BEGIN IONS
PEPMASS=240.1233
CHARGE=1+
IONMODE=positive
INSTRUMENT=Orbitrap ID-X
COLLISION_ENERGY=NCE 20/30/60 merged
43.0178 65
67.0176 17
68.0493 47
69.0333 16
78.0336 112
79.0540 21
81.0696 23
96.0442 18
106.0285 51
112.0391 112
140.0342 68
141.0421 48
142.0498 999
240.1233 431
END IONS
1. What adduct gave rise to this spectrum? [M+H]+
2. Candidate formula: C12H17NO4
3. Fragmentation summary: 142.0498 C6H8NO3+, 140.0342 C6H6NO3+, 112.0391 C5H6NO2+, 78.0336 C5H4N+, 43.0178 C2H3O+
4. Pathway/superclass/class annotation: Alkaloids; Nicotinic acid alkaloids; Pyridine alkaloids
5. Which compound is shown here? Dihydroisoflavipucine
6. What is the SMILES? Cc1cc2c(c(=O)[nH]1)OC(C(O)CC(C)C)O2
7. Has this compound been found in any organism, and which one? Aspergillus terreus
